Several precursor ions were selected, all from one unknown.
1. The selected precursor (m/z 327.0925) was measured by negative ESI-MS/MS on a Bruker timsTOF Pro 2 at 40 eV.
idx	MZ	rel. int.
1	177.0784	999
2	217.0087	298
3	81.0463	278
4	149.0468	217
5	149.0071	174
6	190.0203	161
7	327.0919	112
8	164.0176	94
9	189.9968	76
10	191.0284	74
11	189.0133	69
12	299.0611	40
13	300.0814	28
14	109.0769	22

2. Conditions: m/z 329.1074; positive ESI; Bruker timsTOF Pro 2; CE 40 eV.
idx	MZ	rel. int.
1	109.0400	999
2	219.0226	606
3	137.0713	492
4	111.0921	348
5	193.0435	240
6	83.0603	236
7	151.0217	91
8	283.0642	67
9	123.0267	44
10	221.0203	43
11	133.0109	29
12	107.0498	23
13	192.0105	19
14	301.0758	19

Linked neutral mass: 328.0998 from 327.0925 as [M-H]-, 328.1001 from 329.1074 as [M+H]+
Give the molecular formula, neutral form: C16H16N4O2S. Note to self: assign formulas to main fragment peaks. from the [M+H]+ precursor, 219.0226 C10H7N2O2S+, 193.0435 C9H9N2OS+, 137.0713 C7H9N2O+, 111.0921 C6H11N2+, 109.0400 C5H5N2O+. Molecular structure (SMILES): CCn1nc(C)cc1C(=O)Nc1nc(-c2cccc(O)c2)cs1. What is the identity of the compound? 1-ethyl-N-[4-(3-hydroxyphenyl)-1,3-thiazol-2-yl]-3-methyl-1H-pyrazole-5-carboxamide.
